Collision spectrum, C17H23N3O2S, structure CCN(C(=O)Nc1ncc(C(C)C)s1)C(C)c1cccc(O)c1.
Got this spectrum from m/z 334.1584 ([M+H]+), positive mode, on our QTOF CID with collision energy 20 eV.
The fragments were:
>30%: m/z 121.065,143.064,214.101
5-30%: m/z 169.043
<5%: m/z 263.122,334.159
